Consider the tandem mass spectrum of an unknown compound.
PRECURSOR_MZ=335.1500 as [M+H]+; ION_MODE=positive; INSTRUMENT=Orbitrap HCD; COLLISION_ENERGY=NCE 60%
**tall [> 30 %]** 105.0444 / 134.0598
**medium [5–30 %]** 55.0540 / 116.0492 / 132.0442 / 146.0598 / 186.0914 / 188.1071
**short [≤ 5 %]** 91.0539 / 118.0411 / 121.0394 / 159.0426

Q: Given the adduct [M+H]+, what is the neutral mass? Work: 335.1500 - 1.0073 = 334.1427 Da.
Only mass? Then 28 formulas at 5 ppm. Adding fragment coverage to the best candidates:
C19H18N4O2 -0.8 ppm, 100%
C10H20FN8O2P -1.1 ppm, 100%
C12H15FN10O +3.9 ppm, 100%
C16H19FN4O3 -4.2 ppm, 100%
Tie-break: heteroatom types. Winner C19H18N4O2 (-0.8 ppm, RDBE 13); runner-up C12H15FN10O needs more element kinds.
The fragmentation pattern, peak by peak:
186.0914 C12H12NO+, loss of C7H7N3O
146.0598 C9H8NO+, loss of C10H11N3O
134.0598 C8H8NO+, loss of C11H11N3O
105.0444 C6H5N2+, loss of C13H14N2O2
55.0540 C4H7+, loss of C15H12N4O2
Matched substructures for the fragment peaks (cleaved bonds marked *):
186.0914 *C(C(C)C)N1Cc2ccccc2C1=O
146.0598 *C(*)N1Cc2ccccc2C1=O
134.0598 *N1Cc2ccccc2C1=O
55.0540 *C(*)C(C)C
Structure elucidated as CC(C)C(c1nc(-c2cccnc2)no1)N1Cc2ccccc2C1=O; its formula is C19H18N4O2.
